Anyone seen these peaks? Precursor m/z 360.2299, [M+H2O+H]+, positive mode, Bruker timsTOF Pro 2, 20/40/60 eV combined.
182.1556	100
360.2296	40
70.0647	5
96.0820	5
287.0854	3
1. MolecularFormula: C20H27N3O2
2. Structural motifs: amide; tertiary amine; nitrile; benzene ring; piperidine
3. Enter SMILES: O1CCC(C2CCN(CCC(=O)Nc3ccccc3C#N)CC2)CC1
4. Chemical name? N-(2-cyanophenyl)-3-[4-(oxan-4-yl)piperidin-1-yl]propanamide
